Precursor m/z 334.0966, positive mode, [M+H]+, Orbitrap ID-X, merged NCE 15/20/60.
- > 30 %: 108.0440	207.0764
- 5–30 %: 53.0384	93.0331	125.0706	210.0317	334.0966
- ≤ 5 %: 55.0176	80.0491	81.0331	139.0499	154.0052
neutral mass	333.0880
formula	C16H16ClN3O3
fragments	210.0317 C10H9ClNO2+, 207.0764 C10H11N2O3+, 125.0706 C6H9N2O+, 108.0440 C6H6NO+, 93.0331 C6H5O+
groups	amide; benzene ring; furan; aryl chloride
name	N-(2-chlorophenyl)-4-{2-[1-(2-furyl)ethylidene]hydrazino}-4-oxobutanamide
smiles	CC(=NNC(=O)CCC(=O)Nc1ccccc1Cl)c1ccco1
